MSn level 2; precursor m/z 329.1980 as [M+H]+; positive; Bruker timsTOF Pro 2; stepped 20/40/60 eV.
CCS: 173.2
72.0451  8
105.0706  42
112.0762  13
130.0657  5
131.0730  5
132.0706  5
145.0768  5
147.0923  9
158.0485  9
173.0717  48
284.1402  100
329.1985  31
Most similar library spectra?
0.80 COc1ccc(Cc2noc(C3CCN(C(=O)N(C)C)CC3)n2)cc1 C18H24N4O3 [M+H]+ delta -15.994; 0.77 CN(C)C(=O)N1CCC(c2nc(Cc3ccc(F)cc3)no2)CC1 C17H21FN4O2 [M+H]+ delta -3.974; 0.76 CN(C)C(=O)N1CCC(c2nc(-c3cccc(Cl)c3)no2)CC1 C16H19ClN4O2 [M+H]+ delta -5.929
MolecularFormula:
C18H24N4O2
Which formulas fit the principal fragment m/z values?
284.1402 C16H18N3O2+; 173.0717 C10H9N2O+; 105.0706 C8H9+
What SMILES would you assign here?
c1(Cc2noc(C3CCN(C(=O)N(C)C)CC3)n2)ccccc1C
